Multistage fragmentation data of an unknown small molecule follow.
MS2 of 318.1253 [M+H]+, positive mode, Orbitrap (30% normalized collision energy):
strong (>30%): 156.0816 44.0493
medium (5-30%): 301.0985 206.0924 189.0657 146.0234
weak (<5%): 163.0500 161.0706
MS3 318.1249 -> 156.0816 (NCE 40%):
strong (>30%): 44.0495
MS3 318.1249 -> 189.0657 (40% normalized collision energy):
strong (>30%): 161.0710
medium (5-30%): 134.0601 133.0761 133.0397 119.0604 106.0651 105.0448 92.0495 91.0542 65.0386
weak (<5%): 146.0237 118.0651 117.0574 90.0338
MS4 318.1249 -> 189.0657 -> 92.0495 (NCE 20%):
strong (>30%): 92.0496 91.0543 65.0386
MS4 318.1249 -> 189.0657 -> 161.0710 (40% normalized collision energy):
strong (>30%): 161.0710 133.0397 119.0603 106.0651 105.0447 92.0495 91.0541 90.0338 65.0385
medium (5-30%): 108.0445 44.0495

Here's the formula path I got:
C16H17FN3O3+ -(C8H6N2O2)-> C8H11FNO+
C16H17FN3O3+ -(C6H8FNO)-> C10H9N2O2+ -(C4H3NO2)-> C6H6N+
C16H17FN3O3+ -(C6H8FNO)-> C10H9N2O2+ -(CO)-> C9H9N2O+
What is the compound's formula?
C16H16FN3O3
Translate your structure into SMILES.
c1cc(NC(=O)NCCOc2ccc(F)cc2)cc(C(N)=O)c1
